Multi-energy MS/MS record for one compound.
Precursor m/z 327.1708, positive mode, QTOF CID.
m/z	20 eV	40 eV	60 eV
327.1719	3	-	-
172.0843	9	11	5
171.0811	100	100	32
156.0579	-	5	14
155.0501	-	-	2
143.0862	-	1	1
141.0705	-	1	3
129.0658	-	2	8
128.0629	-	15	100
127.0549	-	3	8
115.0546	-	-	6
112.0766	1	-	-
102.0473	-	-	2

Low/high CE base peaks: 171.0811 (C12H11O+) / 128.0629 (C10H8+).
1. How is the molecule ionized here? [M+H]+
2. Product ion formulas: 171.0811 C12H11O+; 156.0579 C11H8O+; 128.0629 C10H8+
3. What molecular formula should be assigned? C19H22N2O3
4. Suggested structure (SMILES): COc1cc(CNC(=O)C2CC(C)CC(=O)N2)cc2ccccc12
